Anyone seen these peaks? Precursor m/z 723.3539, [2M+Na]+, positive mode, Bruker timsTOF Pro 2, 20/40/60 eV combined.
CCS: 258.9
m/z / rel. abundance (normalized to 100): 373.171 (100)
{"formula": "C16H25F3N2O3", "smiles": "C(F)(F)(F)C1CN(CC(=O)NCCC2CCCCC2)CC1C(=O)O", "name": "(3S,4S)-1-{[(2-cyclohexylethyl)carbamoyl]methyl}-4-(trifluoromethyl)pyrrolidine-3-carboxylic acid"}
